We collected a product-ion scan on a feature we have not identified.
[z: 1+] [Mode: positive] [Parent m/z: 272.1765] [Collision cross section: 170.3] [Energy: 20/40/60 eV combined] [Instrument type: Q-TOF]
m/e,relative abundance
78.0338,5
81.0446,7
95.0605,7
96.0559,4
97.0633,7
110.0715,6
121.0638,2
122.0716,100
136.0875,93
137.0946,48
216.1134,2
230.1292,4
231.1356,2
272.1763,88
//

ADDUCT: [M+H]+
FORMULA: C16H21N3O
GROUPS: benzene ring
SMILES: c1cc(OCc2nnc(C)n2C2CC2)cc(C(C)C)c1
